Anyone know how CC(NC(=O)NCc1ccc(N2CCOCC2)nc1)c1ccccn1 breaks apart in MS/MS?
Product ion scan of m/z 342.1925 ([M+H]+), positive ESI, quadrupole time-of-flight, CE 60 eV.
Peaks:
{77.0386, 81} C6H5+
{78.0336, 113} C5H4N+
{79.0537, 81}
{85.0522, 178}
{92.0495, 128} C6H6N+
{93.0572, 69} C6H7N+
{94.0654, 39} C6H8N+
{105.0574, 151} C7H7N+
{106.0655, 999} C7H8N+
{107.0610, 52} C6H7N2+
{119.0614, 51} C7H7N2+
{120.0676, 60} C7H8N2+
{121.0767, 96} C7H9N2+
{122.0598, 41}
{132.0684, 524} C8H8N2+
{133.0396, 45} C7H5N2O+
{134.0832, 132} C8H10N2+
{147.0925, 57} C9H11N2+
{176.0845, 165}
{177.1027, 706} C10H13N2O+
Collision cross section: 187.7
